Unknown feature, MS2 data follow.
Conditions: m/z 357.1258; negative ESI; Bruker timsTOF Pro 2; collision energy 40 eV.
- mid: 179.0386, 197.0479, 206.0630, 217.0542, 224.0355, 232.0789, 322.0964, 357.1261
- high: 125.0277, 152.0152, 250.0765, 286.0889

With [M-H]- as the ion type, we get M = 357.1258 + 1.0073 = 358.1331.
The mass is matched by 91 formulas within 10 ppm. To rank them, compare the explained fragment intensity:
C19H19FN2O4 +0.5 ppm, 100%
C12H19FN8O2S -1.4 ppm, 100%
C14H20ClFN6O2 +2.9 ppm, 100%
Fragment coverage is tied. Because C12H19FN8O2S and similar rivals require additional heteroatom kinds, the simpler C19H19FN2O4 is chosen (+0.5 ppm; RDBE 11).
Given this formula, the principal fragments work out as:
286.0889 C16H13FNO3-, loss of C3H5NO
250.0765 C12H11FN2O3-, loss of C7H7O
224.0355 C13H6NO3-, loss of C6H12FNO
179.0386 C9H6FNO2-, loss of C10H12NO2
152.0152 C7H3FNO2-, loss of C12H15NO2
Product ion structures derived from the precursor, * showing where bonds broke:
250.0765 *Oc1ccc(NC(=O)C2CCC(=O)NC2)cc1F
152.0152 *Oc1ccc(NC(*)=O)cc1F
On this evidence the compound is N-[3-fluoro-4-(2-methoxyphenoxy)phenyl]-6-oxopiperidine-3-carboxamide (C19H19FN2O4), SMILES COc1ccccc1Oc1ccc(NC(=O)C2CCC(=O)NC2)cc1F.
